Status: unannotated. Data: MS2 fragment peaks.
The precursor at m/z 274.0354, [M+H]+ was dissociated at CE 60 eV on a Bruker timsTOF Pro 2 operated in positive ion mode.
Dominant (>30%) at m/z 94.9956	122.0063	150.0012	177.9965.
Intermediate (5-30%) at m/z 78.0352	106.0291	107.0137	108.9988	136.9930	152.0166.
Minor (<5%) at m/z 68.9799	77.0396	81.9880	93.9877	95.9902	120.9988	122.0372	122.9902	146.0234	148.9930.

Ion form [M+H]+; neutral M computed as 274.0354 - 1.0073 = 273.0281.
formula_candidates=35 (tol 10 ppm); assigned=C11H9F2NO3S; error=+3.7 ppm; rdbe=7
Working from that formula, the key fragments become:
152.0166 C7H6NOS+, loss of C4H4F2O2
150.0012 C7H4NOS+, loss of C4H6F2O2
122.0063 C6H4NS+, loss of C5H6F2O3
Fragments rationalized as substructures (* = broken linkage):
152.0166 *Sc1nc2ccc(*)cc2o1
150.0012 *Sc1nc2ccc(*)cc2o1
So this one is methyl 2-[(2,2-difluoroethyl)sulfanyl]-1,3-benzoxazole-6-carboxylate, C11H9F2NO3S, with SMILES COC(=O)c1ccc2nc(SCC(F)F)oc2c1.
